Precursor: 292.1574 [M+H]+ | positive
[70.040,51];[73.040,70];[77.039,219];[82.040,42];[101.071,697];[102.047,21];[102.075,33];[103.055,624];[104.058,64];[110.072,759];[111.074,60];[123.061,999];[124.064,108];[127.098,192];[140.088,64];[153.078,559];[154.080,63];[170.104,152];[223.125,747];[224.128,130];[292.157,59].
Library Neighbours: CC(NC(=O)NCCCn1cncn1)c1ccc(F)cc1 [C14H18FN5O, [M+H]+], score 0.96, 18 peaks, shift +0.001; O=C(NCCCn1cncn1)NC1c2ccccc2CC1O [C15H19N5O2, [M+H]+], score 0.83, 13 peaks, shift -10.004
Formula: C14H18FN5O
Diagnostic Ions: 77.039 = phenyl
Smiles: c1(F)ccccc1C(C)NC(=O)NCCCn1cncn1
Instrument: Bruker timsTOF Pro 2
Collision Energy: 20/40/60 eV combined
Ccs: 163.2
